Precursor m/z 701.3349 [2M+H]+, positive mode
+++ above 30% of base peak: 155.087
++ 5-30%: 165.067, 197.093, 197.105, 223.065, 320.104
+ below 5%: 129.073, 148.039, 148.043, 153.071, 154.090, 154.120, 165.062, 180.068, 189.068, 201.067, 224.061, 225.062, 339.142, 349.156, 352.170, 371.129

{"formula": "C21H22N2O3", "precursor_ion": "C42H45N4O6+", "fragments": "197.093 C9H13N2O3+; 165.067 C8H9N2O2+; 155.087 C12H11+", "smiles": "COC(=O)c1[nH]c(C)c(C(=O)NC(C)c2ccc3ccccc3c2)c1C", "instrument": "Bruker timsTOF Pro 2", "collision_energy": "60 eV", "ccs": "255.1"}
